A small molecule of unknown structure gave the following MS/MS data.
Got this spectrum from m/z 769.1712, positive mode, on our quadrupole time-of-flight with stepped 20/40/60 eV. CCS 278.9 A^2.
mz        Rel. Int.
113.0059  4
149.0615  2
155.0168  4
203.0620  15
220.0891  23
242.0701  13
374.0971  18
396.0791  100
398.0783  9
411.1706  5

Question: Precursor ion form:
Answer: [2M+Na]+
Question: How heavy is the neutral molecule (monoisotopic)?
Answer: 373.0896
Question: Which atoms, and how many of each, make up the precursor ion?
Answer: C36H32F2N6NaO6S2+
Question: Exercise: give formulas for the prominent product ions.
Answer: 242.0701 C11H10FN3NaO+; 203.0620 C11H8FN2O+
Question: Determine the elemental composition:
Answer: C18H16FN3O3S
Question: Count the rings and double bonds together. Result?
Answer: 12
Question: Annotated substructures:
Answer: carboxylic acid; amide; benzene ring; thiophene; pyrazole; aryl fluoride
Question: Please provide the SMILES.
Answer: Cc1cc(F)ccc1-n1ccc(C(=O)NC(CC(=O)O)c2ccsc2)n1
Question: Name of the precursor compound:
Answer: 3-{[1-(4-fluoro-2-methylphenyl)-1H-pyrazol-3-yl]formamido}-3-(thiophen-3-yl)propanoic acid
